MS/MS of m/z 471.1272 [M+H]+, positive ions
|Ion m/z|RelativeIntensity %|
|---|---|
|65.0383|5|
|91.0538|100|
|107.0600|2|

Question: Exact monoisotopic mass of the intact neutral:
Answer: 470.1202
Question: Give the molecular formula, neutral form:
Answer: C23H17F3N4O4
Question: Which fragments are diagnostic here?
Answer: 91.0538 = benzyl/tropylium
Question: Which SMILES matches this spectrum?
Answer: N(C(=O)Cn1c(=O)n(Cc2ccccc2)c(=O)c2ncccc21)c1ccc(OC(F)(F)F)cc1
Question: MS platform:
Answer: Orbitrap ID-X
Question: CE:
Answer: NCE 60%
